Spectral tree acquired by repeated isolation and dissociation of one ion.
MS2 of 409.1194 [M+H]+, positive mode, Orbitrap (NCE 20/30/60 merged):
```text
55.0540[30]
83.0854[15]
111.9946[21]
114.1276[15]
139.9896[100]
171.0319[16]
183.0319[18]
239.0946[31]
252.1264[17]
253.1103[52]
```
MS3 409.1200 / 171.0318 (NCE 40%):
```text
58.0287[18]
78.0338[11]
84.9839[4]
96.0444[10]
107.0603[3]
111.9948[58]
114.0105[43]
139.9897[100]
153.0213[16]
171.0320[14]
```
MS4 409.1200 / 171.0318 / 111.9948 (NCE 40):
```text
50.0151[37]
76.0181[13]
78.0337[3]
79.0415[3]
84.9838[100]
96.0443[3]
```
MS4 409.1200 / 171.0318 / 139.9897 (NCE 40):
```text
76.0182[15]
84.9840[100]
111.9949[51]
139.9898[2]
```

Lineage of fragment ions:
C19H23Cl2N4O2+, minus C12H15ClN2O gives C7H8ClN2O+, minus C2H5NO gives C5H3ClN+
C19H23Cl2N4O2+, minus C12H15ClN2O gives C7H8ClN2O+, minus CH5N gives C6H3ClNO+
formula	C19H22Cl2N4O2
smiles	CC(C)CC(CN(C)C(=O)c1ccncc1Cl)NC(=O)c1ccncc1Cl
